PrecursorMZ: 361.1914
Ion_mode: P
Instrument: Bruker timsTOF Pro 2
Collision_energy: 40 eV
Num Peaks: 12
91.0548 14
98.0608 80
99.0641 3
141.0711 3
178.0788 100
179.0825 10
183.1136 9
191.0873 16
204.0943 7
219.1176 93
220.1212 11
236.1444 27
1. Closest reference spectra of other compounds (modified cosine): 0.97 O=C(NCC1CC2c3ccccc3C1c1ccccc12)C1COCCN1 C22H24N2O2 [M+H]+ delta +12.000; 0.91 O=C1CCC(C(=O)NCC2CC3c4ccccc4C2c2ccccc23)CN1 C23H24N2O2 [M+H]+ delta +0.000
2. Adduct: [M+H]+
3. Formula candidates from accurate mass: C23H24N2O2 (+1.0 ppm), C21H29O3P (-3.6 ppm), C14H30ClFN2O5 (+3.9 ppm), C16H29N2O5P (+7.5 ppm), C12H24N8O5 (-7.9 ppm); 58 CHNOPSFCl formulas within 10 ppm
4. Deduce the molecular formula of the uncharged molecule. C23H24N2O2
5. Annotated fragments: 236.1444 C17H18N+; 219.1176 C17H15+; 191.0873 C15H11+; 178.0788 C14H10+; 98.0608 C5H8NO+
6. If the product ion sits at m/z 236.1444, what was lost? C6H7NO2
7. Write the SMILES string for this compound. O=C1CCCC(C(=O)NCC2CC3c4ccccc4C2c2ccccc23)N1
